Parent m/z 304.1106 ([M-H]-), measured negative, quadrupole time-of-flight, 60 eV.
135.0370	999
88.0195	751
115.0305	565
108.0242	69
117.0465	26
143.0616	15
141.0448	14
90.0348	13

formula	C15H16FN3O3
fragments	135.0370 C7H4FN2-, 115.0305 C7H3N2-
smiles	O=C(O)CC1CCN(C(=O)c2ncc3c(F)cccn23)CC1
